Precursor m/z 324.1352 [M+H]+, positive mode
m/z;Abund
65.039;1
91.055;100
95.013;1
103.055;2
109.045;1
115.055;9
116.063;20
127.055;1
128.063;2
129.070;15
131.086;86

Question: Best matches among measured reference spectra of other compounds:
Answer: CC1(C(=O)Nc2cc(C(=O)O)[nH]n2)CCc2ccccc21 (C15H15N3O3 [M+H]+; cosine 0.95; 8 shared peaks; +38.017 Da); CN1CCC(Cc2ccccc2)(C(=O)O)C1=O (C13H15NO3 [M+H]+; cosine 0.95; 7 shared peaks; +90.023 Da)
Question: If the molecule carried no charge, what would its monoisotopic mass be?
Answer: 323.1270
Question: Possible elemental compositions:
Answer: C11H22F4NO3P (+1.8 ppm), C17H22ClNO3 (-2.8 ppm), C18H17N3O3 (+2.9 ppm), C14H23ClFNO4 (-6.3 ppm), C11H22FN5OS2 (+9.1 ppm); 42 CHNOPSFCl formulas within 10 ppm
Question: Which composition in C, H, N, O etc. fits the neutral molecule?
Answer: C18H17N3O3
Question: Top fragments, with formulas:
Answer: 131.086 C10H11+; 129.070 C10H9+; 116.063 C9H8+; 115.055 C9H7+; 91.055 C7H7+
Question: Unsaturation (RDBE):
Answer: 12
Question: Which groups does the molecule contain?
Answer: amide; benzene ring; furan
Question: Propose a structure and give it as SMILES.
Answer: O=C(NCc1noc(-c2ccco2)n1)C1CCCc2ccccc21
Question: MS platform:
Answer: Bruker timsTOF Pro 2
Question: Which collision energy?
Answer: 60 eV
Question: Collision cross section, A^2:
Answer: 176.3
